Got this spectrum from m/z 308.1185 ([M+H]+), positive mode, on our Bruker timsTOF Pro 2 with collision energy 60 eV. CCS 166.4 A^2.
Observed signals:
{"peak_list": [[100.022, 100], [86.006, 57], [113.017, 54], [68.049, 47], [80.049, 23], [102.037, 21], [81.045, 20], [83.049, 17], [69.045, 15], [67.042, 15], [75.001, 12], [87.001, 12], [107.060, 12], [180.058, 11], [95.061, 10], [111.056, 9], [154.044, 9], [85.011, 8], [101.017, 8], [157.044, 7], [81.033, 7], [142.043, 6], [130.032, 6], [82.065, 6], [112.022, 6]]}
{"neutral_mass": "307.1103", "precursor_ion": "C13H18N5O2S+", "fragments": "113.017 C4H5N2S+, 83.049 C5H7O+, 81.045 C4H5N2+, 80.049 C5H6N+, 68.049 C4H6N+", "formula": "C13H17N5O2S", "rdbe": "8", "smiles": "Cc1noc(C2CCC(CNc3nc(C4CC4)ns3)O2)n1"}
